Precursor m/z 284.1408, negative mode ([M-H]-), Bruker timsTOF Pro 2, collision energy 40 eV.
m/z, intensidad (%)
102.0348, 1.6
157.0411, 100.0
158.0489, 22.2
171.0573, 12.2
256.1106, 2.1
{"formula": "C16H19N3O2", "smiles": "c1(=O)c(C#N)c2c(cn1CC(=O)NCC1CCC1)CCC2"}
